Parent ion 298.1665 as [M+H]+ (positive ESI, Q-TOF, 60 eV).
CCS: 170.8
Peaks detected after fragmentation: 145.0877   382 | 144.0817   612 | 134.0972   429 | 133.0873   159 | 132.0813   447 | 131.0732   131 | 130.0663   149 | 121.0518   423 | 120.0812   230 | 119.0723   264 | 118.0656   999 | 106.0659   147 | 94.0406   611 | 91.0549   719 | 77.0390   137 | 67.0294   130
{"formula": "C16H19N5O", "smiles": "CC1CN(C)c2ccccc2CN1C(=O)c1nccnc1N"}
